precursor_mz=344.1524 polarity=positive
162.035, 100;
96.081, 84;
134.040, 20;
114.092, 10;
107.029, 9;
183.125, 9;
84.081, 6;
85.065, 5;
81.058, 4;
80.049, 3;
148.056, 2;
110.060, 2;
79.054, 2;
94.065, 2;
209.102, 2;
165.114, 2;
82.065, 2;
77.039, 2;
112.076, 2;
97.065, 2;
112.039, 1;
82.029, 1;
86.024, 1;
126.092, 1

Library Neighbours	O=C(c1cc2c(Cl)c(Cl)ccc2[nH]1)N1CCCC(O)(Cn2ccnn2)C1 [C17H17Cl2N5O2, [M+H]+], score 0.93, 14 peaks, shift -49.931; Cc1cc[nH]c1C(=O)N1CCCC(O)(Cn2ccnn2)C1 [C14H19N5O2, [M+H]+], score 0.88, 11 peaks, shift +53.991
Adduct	[M+H]+
Formula	C17H18FN5O2
Fragments	162.035 C9H5FNO+, 134.040 C8H5FN+, 114.092 C6H12NO+, 96.081 C6H10N+, 84.081 C5H10N+
Smiles	O=C(c1cc2cc(F)ccc2[nH]1)N1CCCC(O)(Cn2ccnn2)C1
Instrument	Bruker timsTOF Pro 2
Collision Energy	40 eV
Ccs	180.6
